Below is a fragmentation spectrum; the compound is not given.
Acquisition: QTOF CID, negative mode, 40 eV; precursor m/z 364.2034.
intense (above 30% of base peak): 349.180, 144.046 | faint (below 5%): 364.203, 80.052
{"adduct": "[M-H]-", "neutral_mass": "365.2103", "fragments": "349.180 C21H23N3O2-; 144.046 C9H6NO-; 80.052 C5H6N-", "formula": "C22H27N3O2", "rdbe": "11", "smiles": "COc1ccc2[nH]cc(CC(=O)N3CCCCCC3c3cccn3C)c2c1"}
